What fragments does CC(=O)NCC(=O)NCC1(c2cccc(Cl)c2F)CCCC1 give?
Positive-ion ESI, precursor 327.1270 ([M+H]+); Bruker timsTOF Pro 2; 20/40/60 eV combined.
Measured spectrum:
143.0067(100) [C7H5ClF+] 228.0958(95) [C12H16ClFN+] 285.1175(67) [C14H19ClFN2O+] 211.0694(34) [C12H13ClF+] 169.0225(18) [C9H7ClF+] 134.0531(8) [C9H7F+] 327.1278(6) [C16H21ClFN2O2+] 100.0402(4) [C4H6NO2+] 81.0710(4) [C6H9+] 133.0457(4) [C9H6F+] 157.0224(4) [C8H7ClF+] 309.1172(3) [C16H19ClFN2O+]
CCS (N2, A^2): 168.1
